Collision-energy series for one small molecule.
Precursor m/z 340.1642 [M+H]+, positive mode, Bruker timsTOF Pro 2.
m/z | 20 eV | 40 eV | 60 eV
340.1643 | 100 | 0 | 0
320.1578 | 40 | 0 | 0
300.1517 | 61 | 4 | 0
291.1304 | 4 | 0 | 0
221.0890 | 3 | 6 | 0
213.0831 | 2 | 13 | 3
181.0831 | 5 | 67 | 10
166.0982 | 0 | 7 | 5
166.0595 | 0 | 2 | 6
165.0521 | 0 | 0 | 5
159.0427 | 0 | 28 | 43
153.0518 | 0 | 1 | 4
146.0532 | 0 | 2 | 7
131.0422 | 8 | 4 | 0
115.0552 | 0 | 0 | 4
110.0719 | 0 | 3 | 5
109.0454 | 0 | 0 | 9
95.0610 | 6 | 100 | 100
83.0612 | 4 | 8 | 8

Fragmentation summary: 320.1578 C17H20F2N3O+; 300.1517 C17H19FN3O+; 159.0427 C8H6F3+. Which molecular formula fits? C17H20F3N3O. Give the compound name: N-[(1-methyl-1H-pyrazol-5-yl)methyl]-2-{[4-(trifluoromethyl)phenyl]methyl}butanamide. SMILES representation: CCC(Cc1ccc(C(F)(F)F)cc1)C(=O)NCc1ccnn1C.
